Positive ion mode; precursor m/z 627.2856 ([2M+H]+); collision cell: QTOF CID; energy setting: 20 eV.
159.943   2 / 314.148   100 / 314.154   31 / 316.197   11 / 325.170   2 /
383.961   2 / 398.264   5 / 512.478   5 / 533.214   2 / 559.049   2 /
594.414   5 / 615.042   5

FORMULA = C15H18F3N3O
